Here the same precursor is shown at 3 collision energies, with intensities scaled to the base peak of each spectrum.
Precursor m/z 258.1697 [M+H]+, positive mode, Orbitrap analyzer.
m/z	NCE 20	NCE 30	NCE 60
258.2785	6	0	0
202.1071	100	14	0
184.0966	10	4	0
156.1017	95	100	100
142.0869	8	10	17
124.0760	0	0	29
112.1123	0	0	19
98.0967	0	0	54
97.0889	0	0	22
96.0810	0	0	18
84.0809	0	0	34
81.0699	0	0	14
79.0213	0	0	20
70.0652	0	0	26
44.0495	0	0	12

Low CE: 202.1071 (C9H16NO4+) most intense. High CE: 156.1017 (C8H14NO2+) most intense.
fragments: 202.1071 C9H16NO4+, 184.0966 C9H14NO3+, 156.1017 C8H14NO2+, 142.0869 C7H12NO2+, 124.0760 C7H10NO+, 112.1123 C7H14N+, 98.0967 C6H12N+, 97.0889 C6H11N+
formula: C13H23NO4
smiles: COC(=O)C1(C)CCCN(C(=O)OC(C)(C)C)C1
